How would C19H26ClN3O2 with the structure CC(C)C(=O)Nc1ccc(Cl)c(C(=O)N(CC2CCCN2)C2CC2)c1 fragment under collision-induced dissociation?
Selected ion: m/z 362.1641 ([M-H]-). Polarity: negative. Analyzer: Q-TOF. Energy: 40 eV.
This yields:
# over 30%
362.165 [C19H25ClN3O2-]
# 5 to 30%
195.045, 215.083 [C12H11N2O2-], 264.091 [C13H15ClN3O-], 291.091 [C15H16ClN2O2-], 334.133 [C17H21ClN3O2-]
# up to 5%
172.028, 209.061, 213.067 [C12H9N2O2-], 221.049 [C11H10ClN2O-], 251.060 [C12H12ClN2O2-], 256.122, 279.090 [C14H16ClN2O2-], 292.122 [C15H19ClN3O-]
Ion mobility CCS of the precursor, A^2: 187.2
